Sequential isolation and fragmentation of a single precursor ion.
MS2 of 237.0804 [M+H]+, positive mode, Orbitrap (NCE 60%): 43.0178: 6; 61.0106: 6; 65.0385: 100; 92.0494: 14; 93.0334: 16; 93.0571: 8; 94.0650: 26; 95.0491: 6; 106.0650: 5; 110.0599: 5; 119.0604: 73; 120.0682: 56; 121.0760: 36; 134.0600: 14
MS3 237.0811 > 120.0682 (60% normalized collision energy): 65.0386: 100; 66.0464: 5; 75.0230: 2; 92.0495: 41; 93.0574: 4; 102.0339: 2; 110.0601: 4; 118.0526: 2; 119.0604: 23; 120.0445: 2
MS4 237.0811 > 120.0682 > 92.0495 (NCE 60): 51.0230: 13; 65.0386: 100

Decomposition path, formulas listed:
C10H13N4OS+ -(C3H5N2OS)-> C7H8N2+ -(CH2N)-> C6H6N+
1. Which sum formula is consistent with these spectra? C10H12N4OS
2. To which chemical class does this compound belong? Benzene and substituted derivatives / Anilides
3. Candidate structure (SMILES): c1(NC(C)=O)ccc(C=NNC(N)=S)cc1
4. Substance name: Thiacetazone
